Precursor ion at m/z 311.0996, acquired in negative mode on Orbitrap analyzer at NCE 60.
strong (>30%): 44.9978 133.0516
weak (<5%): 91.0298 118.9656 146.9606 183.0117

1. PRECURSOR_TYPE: [M+HCOO]-
2. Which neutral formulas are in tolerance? C11H14N4O4 (-0.4 ppm), C9H16F2N4OS (+0.4 ppm), C6H14F4N4O3 (+4.5 ppm), C10H18O8 (+4.6 ppm), C12H15FN4S (+4.7 ppm); 9 CHNOPSFCl formulas within 5 ppm
3. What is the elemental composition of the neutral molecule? C11H14N4O4
4. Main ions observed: 133.0516 C6H5N4-
5. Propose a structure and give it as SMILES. Nc1ncnc2c1ccn2C1OC(CO)C(O)C1O
6. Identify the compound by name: tubercidin
7. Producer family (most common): Streptomycetaceae
